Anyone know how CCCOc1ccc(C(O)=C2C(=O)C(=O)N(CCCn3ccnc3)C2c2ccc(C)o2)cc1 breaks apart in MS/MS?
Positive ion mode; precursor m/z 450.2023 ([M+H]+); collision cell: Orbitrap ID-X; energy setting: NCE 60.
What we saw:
m_z 190.0499, ab 7, ion C10H8NO3+
m_z 163.0754, ab 35, ion C10H11O2+
m_z 148.0393, ab 3, ion C8H6NO2+
m_z 122.0600, ab 15, ion C7H8NO+
m_z 121.0283, ab 100, ion C7H5O2+
